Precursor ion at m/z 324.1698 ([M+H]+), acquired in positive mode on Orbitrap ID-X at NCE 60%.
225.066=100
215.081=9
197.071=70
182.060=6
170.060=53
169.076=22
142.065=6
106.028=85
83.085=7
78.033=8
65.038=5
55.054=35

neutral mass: 323.1634
formula: C19H21N3O2
groups: amide, benzene ring, pyridine
smiles: O=C(Nc1cccc(C(=O)NC2CCCCC2)c1)c1cccnc1
